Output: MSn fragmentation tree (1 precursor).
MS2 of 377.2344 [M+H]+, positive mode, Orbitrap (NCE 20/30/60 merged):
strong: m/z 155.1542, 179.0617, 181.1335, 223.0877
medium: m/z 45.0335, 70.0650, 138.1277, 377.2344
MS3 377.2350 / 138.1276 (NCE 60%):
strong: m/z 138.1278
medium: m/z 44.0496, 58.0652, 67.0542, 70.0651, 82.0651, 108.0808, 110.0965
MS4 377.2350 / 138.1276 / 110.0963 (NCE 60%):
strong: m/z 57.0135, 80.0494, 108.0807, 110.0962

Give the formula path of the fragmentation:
C20H30FN4O2+, minus C11H14FN3O2 gives C9H16N+, minus C2H4 gives C7H12N+
Formula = C20H29FN4O2
Smiles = O=C(Nc1cc(F)cc(N2CCOCC2)c1)N1CCC(C2CCCN2)CC1
